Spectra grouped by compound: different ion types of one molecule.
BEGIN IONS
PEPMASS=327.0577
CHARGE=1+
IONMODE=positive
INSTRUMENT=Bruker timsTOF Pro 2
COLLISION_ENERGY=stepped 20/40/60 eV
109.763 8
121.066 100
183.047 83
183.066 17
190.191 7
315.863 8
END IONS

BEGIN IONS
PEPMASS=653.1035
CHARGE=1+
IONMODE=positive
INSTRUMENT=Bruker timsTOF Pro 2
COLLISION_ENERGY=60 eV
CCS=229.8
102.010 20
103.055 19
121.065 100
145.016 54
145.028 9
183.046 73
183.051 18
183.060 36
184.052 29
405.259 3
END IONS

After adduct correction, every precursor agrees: 326.0504 from 327.0577 as [M+H]+, 326.0481 from 653.1035 as [2M+H]+.
formula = C14H15ClN2O3S
fragments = from the [2M+H]+ precursor, 145.016 C5H6ClN2O+; 103.055 C8H7+; 102.010 C4H5ClN+
smiles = CC(NC(=O)c1cc(Cl)c[nH]1)c1ccc(S(C)(=O)=O)cc1
